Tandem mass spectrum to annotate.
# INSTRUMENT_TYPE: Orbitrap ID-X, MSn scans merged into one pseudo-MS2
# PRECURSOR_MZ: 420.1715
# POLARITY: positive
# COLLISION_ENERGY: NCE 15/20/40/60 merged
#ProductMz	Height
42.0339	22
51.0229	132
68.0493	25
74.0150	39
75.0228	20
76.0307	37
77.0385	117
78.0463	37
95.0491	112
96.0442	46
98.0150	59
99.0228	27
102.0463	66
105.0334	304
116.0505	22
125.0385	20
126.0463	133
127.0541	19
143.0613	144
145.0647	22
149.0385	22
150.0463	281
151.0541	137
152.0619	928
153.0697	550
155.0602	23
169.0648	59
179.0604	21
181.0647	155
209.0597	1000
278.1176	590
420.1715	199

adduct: [M+H]+
formula: C24H22FN3O3
smiles: CCc1ncnc(OC2CCN(C(=O)c3ccccc3C(=O)c3ccccc3)C2)c1F
